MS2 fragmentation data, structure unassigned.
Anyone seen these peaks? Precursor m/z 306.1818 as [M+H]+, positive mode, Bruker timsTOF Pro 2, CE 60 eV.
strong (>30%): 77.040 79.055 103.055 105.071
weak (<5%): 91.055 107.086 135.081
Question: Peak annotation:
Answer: 135.081 C9H11O+; 105.071 C8H9+; 103.055 C8H7+; 79.055 C6H7+; 77.040 C6H5+
Question: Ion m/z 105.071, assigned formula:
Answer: C8H9+
Question: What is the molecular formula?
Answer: C16H23N3O3
Question: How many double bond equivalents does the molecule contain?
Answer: 7
Question: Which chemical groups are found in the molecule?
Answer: amide, lactam, methoxy, tertiary amine, benzene ring, piperazine
Question: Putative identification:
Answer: 4-(2-{[(2-methoxy-5-methylphenyl)methyl](methyl)amino}acetyl)piperazin-2-one
Question: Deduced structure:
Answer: c1cc(C)cc(CN(C)CC(=O)N2CCNC(=O)C2)c1OC
